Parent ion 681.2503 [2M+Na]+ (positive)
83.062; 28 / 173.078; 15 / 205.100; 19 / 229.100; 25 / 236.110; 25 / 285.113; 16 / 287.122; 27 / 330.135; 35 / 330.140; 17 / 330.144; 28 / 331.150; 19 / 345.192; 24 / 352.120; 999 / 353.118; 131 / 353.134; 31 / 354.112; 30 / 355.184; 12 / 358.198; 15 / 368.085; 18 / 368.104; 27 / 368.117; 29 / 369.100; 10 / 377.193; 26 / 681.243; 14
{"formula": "C16H19N5OS", "fragments": "352.120 C16H19N5NaOS+", "groups": "tertiary amine, thiophene", "smiles": "CCc1nnc2n1CCN(Cc1nc(-c3ccsc3)oc1C)C2", "instrument": "Bruker timsTOF Pro 2", "collision_energy": "20/40/60 eV combined", "ccs": "253.7"}
